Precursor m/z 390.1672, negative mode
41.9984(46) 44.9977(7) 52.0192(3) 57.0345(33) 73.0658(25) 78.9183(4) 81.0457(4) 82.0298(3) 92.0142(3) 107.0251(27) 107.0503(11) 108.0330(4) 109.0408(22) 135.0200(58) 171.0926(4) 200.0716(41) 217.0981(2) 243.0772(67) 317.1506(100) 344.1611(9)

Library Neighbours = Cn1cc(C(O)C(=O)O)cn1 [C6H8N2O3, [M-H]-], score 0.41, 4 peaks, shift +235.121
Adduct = [M+HCOO]-
Candidate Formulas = C18H23N3O4 (+0.4 ppm), C15H27ClF3NO2 (+2.2 ppm), C10H27N5O6S (+2.3 ppm), C14H27F3NO3P (+2.7 ppm), C19H19N7 (-3.5 ppm); 25 CHNOPSFCl formulas within 5 ppm
Formula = C18H23N3O4
Precursor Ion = C19H24N3O6-
Fragments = 317.1506 C17H21N2O4-; 243.0772 C13H11N2O3-; 200.0716 C12H10NO2-; 135.0200 C6H3N2O2-; 41.9984 CNO-
Diagnostic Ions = 41.9984 = cyanate
Smiles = O(Cc1ccccc1)C(=O)N1CCC(C#N)(NC(=O)OC(C)(C)C)C1
Instrument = Orbitrap ID-X, MSn scans merged into one pseudo-MS2
Collision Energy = stepped or merged NCE 15/20/40/60
